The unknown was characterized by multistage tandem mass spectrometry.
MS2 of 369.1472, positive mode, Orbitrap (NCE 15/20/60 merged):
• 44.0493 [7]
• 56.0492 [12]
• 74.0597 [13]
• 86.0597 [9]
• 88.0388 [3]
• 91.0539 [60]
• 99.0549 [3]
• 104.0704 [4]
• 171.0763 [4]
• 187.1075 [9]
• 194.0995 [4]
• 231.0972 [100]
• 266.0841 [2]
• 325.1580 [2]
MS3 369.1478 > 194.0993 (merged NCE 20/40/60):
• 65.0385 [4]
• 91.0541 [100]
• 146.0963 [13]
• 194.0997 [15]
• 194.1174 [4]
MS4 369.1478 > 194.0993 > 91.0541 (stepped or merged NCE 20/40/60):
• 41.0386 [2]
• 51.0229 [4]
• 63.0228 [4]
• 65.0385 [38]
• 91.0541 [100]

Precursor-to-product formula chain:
C17H25N2O5S+ -(C6H9NO5)-> C11H16NS+ -(C4H9NS)-> C7H7+
adduct	[M+H]+
formula	C17H24N2O5S
smiles	COC(=O)C(C)NC(=O)C(CCSC)NC(=O)OCc1ccccc1
